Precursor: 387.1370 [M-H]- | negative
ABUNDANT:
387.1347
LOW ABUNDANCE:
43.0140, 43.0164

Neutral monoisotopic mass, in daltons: 388.1436
Elemental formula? C24H16N6
Precursor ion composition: C24H15N6-
Putative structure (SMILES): [nH]1c(-c2ccncc2)nc2ccc(-c3ccc4nc(-c5ccncc5)[nH]c4c3)cc12
Name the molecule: Ridinilazole
Instrument: Orbitrap ID-X
CE: NCE 20
